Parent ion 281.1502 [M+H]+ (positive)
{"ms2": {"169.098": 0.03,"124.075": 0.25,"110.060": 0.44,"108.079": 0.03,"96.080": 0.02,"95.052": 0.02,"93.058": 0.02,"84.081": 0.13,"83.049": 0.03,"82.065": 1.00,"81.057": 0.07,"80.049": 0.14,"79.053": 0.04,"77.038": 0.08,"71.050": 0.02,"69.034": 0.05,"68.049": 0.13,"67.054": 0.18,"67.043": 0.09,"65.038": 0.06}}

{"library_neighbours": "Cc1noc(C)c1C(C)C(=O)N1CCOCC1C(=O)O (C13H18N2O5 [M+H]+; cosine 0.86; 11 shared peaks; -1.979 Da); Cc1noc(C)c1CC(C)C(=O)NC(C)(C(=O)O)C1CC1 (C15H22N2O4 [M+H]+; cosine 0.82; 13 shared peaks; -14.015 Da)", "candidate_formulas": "C7H17F5N6 (-2.0 ppm), C14H20N2O4 (+2.2 ppm), C17H19F3 (-3.4 ppm), C13H25ClO4 (-4.3 ppm), C12H25FN2S2 (-5.0 ppm); 19 CHNOPSFCl formulas within 10 ppm", "formula": "C14H20N2O4", "smiles": "Cc1noc(C)c1C(C)C(=O)NC(C)(C(=O)O)C1CC1", "instrument": "Bruker timsTOF Pro 2", "collision_energy": "60 eV", "ccs": "166.6"}
